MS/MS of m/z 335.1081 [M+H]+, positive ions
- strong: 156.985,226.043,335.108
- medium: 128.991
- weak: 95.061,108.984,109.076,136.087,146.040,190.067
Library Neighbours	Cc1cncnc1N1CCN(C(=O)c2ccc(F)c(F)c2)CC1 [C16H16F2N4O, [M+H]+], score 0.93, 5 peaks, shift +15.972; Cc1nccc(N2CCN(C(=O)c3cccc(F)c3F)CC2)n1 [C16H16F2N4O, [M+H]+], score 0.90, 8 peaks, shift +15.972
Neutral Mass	334.0997
Candidate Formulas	C16H16ClFN4O (+3.5 ppm), C10H23O10P (-6.2 ppm), C9H21F2N4O3PS (-9.5 ppm); 86 CHNOPSFCl formulas within 10 ppm
Formula	C16H16ClFN4O
Fragments	226.043 C11H10ClFNO+; 156.985 C7H3ClFO+; 136.087 C7H10N3+; 128.991 C6H3ClF+
Smiles	Cc1nccc(N2CCN(C(=O)c3cccc(F)c3Cl)CC2)n1
Instrument	Bruker timsTOF Pro 2
Collision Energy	stepped 20/40/60 eV
